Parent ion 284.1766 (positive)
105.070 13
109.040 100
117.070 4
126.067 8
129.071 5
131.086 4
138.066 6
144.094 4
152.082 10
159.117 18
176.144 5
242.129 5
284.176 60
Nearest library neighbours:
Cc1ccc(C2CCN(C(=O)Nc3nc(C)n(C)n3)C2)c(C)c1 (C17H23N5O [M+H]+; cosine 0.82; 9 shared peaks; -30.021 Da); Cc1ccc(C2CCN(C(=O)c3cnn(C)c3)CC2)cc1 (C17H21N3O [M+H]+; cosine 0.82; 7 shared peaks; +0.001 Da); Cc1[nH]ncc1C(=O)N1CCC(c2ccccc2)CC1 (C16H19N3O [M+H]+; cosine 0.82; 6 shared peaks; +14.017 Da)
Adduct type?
[M+H]+
Based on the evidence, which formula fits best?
C17H21N3O
Annotate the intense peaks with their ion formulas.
159.117 C12H15+; 152.082 C7H10N3O+; 126.067 C5H8N3O+; 109.040 C5H5N2O+; 105.070 C8H9+
Report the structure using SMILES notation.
Cc1cc(C(=O)N2CC(c3ccccc3C)CC2C)[nH]n1
Which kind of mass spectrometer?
Bruker timsTOF Pro 2
Which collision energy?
20/40/60 eV combined
